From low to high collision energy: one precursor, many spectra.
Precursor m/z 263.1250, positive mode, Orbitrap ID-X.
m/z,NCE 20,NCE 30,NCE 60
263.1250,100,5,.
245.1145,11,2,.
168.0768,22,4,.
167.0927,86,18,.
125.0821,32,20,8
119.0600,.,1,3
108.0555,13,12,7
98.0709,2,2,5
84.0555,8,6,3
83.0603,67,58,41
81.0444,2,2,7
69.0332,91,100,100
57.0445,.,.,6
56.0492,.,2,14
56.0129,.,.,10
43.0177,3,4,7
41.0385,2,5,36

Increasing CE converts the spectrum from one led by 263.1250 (C11H15N6O2+) to one led by 69.0332 (C4H5O+).
Question: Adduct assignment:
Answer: [M+H]+
Question: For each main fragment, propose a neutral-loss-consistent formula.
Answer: 245.1145 C11H13N6O+, 167.0927 C7H11N4O+, 125.0821 C5H9N4+, 69.0332 C4H5O+, 56.0492 C3H6N+, 41.0385 C3H5+
Question: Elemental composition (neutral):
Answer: C11H14N6O2
Question: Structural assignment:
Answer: O=C(Nc1nnn(Cc2noc(C)n2)c1C)C1CC1
